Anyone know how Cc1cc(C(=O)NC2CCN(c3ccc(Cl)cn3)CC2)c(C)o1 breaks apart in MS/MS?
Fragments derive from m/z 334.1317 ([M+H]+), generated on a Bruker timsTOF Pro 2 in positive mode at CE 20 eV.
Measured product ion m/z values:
123.045 100 C7H7O2+
141.022 8 C6H6ClN2+
195.069 28 C10H12ClN2+
334.132 98 C17H21ClN3O2+
